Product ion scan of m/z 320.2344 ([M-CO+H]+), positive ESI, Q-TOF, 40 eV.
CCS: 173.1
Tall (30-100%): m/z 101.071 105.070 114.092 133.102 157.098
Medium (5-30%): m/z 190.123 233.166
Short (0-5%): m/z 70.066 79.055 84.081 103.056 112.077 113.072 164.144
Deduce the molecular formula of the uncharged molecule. C19H29N3O3. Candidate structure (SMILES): CN1CCOC(CNCc2ccccc2OCC(=O)N2CCCC2)C1. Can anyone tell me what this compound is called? 2-[2-({[(4-methylmorpholin-2-yl)methyl]amino}methyl)phenoxy]-1-(pyrrolidin-1-yl)ethan-1-one.
